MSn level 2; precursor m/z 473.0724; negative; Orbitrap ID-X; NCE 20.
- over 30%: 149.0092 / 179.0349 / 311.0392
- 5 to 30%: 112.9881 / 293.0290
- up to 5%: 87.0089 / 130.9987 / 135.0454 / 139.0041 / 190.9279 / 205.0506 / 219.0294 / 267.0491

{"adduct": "[M-H]-", "formula": "C22H18O12", "smiles": "O=C(C=Cc1ccc(O)c(O)c1)OC(C(=O)O)C(OC(=O)C=Cc1ccc(O)c(O)c1)C(=O)O", "name": "Chicoric acid", "main_genus": "Echinacea"}
